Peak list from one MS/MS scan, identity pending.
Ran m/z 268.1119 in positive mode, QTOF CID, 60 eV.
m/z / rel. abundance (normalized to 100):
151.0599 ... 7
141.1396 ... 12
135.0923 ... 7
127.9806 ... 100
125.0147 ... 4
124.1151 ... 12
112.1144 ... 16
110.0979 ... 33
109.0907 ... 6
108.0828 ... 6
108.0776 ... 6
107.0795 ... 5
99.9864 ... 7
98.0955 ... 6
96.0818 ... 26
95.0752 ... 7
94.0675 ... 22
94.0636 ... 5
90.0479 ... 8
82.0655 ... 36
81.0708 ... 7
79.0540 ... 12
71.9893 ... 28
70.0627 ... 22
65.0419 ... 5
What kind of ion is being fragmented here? [M+H]+
State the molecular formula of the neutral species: C12H17N3O2S
Structural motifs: amide; tertiary amine; pyrrolidine; thiazole
What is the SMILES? CN1CCC2(CCN(C(=O)c3csc(=O)[nH]3)C2)C1
